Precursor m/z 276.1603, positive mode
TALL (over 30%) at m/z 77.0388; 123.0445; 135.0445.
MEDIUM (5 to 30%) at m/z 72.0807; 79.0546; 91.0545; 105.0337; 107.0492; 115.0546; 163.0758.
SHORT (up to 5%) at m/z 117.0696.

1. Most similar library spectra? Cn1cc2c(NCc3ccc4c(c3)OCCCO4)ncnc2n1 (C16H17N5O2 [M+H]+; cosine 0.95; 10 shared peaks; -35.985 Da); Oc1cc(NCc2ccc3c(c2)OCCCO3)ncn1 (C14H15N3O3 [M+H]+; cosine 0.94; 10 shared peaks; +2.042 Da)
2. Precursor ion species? [M+H]+
3. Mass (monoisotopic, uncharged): 275.1521
4. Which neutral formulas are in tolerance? C16H21NO3 (+3.2 ppm), C14H18FN5 (-5.8 ppm), C9H18FN7O2 (+8.8 ppm), C11H19F2N5O (-10.0 ppm); 11 CHNOPSFCl formulas within 10 ppm
5. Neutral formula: C16H21NO3
6. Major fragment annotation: 135.0445 C8H7O2+; 123.0445 C7H7O2+; 77.0388 C6H5+
7. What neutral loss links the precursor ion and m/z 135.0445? C8H15NO
8. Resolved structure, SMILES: O=C(CCc1ccc2c(c1)OCCCO2)N1CCCC1
9. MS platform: Bruker timsTOF Pro 2
10. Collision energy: 60 eV
